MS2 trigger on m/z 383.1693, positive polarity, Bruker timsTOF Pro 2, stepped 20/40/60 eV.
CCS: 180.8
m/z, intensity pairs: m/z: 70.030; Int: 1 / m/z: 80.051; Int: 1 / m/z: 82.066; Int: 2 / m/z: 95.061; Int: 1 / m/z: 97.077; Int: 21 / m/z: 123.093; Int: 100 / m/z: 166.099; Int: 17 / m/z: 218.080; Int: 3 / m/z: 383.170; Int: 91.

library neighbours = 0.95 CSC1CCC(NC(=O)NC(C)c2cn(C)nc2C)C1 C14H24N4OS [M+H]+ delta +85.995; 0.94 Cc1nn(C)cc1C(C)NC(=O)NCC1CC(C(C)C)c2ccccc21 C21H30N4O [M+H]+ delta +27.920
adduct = [M+H]+
neutral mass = 382.1617
formula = C18H21F3N4O2
smiles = Cc1nn(C)cc1C(C)NC(=O)NC1(c2cccc(OC(F)(F)F)c2)CC1
